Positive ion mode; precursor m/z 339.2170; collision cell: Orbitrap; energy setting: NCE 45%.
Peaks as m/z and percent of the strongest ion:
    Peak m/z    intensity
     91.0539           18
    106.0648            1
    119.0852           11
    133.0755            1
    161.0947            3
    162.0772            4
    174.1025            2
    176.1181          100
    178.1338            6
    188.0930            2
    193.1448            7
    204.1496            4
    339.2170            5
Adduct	[M+H]+
Formula	C20H26N4O
Smiles	CCC(C(=O)NC1CCc2nc(N(C)C)ncc2C1)c1ccccc1
